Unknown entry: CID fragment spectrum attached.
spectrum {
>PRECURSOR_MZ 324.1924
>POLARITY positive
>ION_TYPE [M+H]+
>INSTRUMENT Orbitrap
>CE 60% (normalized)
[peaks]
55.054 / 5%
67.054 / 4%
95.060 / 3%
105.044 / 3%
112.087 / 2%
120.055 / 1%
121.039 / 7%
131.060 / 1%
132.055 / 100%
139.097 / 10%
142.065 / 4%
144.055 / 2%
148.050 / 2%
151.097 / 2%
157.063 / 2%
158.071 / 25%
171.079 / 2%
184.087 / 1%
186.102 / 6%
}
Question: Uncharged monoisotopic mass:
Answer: 323.1858
Question: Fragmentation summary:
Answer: 186.102 C11H12N3+; 158.071 C9H8N3+; 139.097 C6H11N4+; 132.055 C7H6N3+; 55.054 C4H7+
Question: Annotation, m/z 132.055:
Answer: C7H6N3+
Question: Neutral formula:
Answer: C17H21N7
Question: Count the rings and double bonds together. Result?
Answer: 11
Question: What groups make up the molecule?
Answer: aniline nitrogen, nitrile, pyridine, piperidine, pyrimidine
Question: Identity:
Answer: 2-(4-{[6-(dimethylamino)pyrimidin-4-yl]amino}piperidin-1-yl)pyridine-4-carbonitrile
Question: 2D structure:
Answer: CN(C)c1cc(NC2CCN(c3cc(C#N)ccn3)CC2)ncn1
